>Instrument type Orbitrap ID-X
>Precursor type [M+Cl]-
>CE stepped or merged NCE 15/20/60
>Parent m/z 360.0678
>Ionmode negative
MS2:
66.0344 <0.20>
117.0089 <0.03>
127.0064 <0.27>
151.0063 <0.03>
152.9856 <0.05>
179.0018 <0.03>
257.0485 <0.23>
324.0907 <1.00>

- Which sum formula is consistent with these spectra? C18H16ClN3O
- Propose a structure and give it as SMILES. O=C(Nc1ccc(Cl)nc1)C(Cc1ccccc1)n1cccc1
